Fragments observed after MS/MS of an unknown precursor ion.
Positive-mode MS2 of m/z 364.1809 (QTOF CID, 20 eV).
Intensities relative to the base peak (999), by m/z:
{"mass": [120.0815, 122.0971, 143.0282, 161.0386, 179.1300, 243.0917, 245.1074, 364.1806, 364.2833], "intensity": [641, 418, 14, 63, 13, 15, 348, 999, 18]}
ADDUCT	[M+H]+
FORMULA	C17H25N5O2S
SMILES	Cc1ccc(CN2CCN(S(=O)(=O)c3cn(C)c(C)n3)CC2)c(C)n1
